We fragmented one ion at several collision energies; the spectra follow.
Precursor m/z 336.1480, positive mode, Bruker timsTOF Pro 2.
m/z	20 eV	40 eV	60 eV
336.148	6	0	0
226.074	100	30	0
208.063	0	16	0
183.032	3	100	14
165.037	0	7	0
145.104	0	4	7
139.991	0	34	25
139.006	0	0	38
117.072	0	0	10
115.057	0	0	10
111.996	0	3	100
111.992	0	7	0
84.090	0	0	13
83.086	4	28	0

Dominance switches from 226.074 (C10H13ClN3O+) to 111.996 (C5H3ClN+) across the collision energy range.
State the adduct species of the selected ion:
[M+H]+
Predicted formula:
C17H22ClN3O2
Deduced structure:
C1(C(=O)N2CCN(C(=O)c3ccc(Cl)cn3)CC2)CCCCC1
